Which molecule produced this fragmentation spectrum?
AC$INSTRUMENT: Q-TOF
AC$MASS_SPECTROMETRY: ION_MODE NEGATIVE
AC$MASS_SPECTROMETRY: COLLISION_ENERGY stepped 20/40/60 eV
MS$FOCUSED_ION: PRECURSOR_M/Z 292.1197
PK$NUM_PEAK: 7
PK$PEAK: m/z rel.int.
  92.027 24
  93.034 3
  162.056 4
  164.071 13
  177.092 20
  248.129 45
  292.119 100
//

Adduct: [M-H]-
Formula: C15H19NO5
Smiles: CC(NC(=O)c1cccc(OCC2CCCO2)c1)C(=O)O
